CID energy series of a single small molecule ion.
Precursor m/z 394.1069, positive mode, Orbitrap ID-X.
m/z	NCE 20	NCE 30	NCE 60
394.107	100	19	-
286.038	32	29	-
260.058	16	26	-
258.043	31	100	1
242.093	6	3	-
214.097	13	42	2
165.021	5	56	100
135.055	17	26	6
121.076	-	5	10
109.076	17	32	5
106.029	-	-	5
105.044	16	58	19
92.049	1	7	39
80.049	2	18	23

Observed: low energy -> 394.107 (C20H17ClN5O2+) base peak; high energy -> 165.021 (C8H6ClN2+) base peak.
Adduct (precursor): [M+H]+. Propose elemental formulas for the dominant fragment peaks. 286.038 C14H9ClN3O2+, 260.058 C13H11ClN3O+, 258.043 C13H9ClN3O+, 214.097 C12H12N3O+, 165.021 C8H6ClN2+, 135.055 C7H7N2O+, 121.076 C7H9N2+, 109.076 C6H9N2+. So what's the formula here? C20H16ClN5O2. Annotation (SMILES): C(=O)(NCc1cccnc1)c1cccn1Cc1noc(-c2ccc(Cl)cc2)n1. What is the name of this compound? 1-{[5-(4-CHLOROPHENYL)-1,2,4-OXADIAZOL-3-YL]METHYL}-N-[(PYRIDIN-3-YL)METHYL]-1H-PYRROLE-2-CARBOXAMIDE.
